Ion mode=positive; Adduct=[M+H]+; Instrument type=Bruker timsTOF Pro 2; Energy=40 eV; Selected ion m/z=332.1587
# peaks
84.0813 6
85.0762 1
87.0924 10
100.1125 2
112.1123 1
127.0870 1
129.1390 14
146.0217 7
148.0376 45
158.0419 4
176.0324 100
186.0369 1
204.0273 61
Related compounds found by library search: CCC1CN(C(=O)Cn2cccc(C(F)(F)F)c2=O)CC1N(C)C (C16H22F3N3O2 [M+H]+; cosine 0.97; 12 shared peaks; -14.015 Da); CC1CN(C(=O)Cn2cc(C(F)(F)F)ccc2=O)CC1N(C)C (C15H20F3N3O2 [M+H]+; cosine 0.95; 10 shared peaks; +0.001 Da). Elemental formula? C15H20F3N3O2. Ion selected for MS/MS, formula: C15H21F3N3O2+. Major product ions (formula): 204.0273 C8H5F3NO2+, 176.0324 C7H5F3NO+, 148.0376 C6H5F3N+. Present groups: amide; tertiary amine; pyridine; pyrrolidine; trifluoromethyl. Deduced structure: CC1CN(C(=O)Cn2cccc(C(F)(F)F)c2=O)CC1N(C)C.
